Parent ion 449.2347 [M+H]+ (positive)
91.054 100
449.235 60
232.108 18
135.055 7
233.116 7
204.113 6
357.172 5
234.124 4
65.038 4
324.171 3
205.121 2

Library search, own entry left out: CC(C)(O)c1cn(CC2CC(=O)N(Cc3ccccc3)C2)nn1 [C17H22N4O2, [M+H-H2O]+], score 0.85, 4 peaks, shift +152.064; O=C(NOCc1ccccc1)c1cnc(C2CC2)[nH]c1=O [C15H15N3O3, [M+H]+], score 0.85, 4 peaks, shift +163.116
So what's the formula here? C26H29FN4O2
Assigned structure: C1CN(Cc2ccccc2)Cc2nc(C(C)C)n(CC(=O)NCc3ccc(F)cc3)c(=O)c21
Which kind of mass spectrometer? Orbitrap ID-X
Which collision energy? merged NCE 20/45/60
